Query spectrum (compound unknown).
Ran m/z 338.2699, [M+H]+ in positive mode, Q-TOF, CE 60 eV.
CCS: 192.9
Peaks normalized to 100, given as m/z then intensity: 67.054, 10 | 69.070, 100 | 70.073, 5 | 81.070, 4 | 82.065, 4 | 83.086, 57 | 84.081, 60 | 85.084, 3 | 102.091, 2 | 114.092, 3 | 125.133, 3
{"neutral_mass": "337.2617", "precursor_ion": "C20H36NO3+", "fragments": "84.081 C5H10N+, 83.086 C6H11+, 81.070 C6H9+, 69.070 C5H9+, 67.054 C5H7+", "diagnostic_ions": "84.081 = tetrahydropyridinium (piperidine type)", "formula": "C20H35NO3", "rdbe": "4", "groups": "amide, piperidine", "name": "4-(oxan-4-yloxy)-1-(3,3,5-trimethylcyclohexanecarbonyl)piperidine", "smiles": "CC1CC(C(=O)N2CCC(OC3CCOCC3)CC2)CC(C)(C)C1"}
